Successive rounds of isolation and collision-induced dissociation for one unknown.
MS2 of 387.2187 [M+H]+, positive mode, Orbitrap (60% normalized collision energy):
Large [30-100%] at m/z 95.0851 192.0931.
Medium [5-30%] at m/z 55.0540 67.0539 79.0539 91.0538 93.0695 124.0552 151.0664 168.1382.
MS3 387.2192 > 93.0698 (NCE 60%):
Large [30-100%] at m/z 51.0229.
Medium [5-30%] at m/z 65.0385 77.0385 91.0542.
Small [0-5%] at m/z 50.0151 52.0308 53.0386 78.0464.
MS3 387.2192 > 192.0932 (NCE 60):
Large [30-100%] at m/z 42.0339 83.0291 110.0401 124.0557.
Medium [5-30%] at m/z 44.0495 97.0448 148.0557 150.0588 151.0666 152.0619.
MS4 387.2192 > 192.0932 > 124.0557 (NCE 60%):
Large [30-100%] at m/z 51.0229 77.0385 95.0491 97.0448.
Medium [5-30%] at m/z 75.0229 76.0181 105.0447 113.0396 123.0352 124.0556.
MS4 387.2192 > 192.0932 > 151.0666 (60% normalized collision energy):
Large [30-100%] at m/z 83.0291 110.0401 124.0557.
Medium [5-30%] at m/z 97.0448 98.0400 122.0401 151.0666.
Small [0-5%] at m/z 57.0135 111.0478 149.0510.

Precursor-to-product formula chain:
C21H28FN4O2+ -(C14H19FN4O2)-> C7H9+
C21H28FN4O2+ -(C11H17NO2)-> C10H11FN3+ -(C2H3N)-> C8H8FN2+
{"formula": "C21H27FN4O2", "smiles": "Cc1cc(NC(=O)CNC2CCCC23CCOCC3)n(-c2ccc(F)cc2)n1"}
